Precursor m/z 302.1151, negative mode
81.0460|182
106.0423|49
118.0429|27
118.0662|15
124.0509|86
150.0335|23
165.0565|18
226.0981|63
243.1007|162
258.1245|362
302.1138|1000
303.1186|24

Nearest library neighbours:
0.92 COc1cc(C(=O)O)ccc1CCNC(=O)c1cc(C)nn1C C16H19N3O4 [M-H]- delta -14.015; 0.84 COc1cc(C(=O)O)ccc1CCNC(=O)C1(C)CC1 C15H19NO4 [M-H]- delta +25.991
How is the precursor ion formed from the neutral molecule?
[M-H]-
Proposed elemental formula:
C15H17N3O4
Label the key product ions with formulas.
258.1245 C14H16N3O2-; 226.0981 C13H12N3O-; 124.0509 C5H6N3O-; 106.0423 C5H4N3-; 81.0460 C4H5N2-
Enter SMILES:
COc1cc(C(=O)O)ccc1CCNC(=O)c1ccnn1C
MS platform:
Bruker timsTOF Pro 2
Collision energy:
20/40/60 eV combined
Collision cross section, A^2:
178.0
